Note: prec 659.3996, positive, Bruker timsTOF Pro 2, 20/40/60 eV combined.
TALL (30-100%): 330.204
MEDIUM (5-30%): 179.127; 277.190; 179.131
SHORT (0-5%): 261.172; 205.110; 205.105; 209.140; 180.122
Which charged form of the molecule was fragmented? [2M+H]+. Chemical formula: C16H23N7O. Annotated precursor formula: C32H47N14O2+. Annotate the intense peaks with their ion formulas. 330.204 C16H24N7O+; 261.172 C14H21N4O+; 179.131 C9H15N4+. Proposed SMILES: CC(C)C(C(=O)N1CCCN(c2cccnn2)CC1)n1cncn1.
